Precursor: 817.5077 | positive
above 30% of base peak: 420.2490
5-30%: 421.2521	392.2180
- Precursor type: [2M+Na]+
- State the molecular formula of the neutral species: C21H31N7O
- Top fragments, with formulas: 420.2490 C21H31N7NaO+; 392.2180 C19H27N7NaO+
- Any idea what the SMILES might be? C1(c2cnn(C)c2CNC2CCN(c3nc(C(=O)NC)nc(C)c3C)C2)CCC1
- Instrument: Bruker timsTOF Pro 2
- CE: 60 eV
- Collision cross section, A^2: 283.6
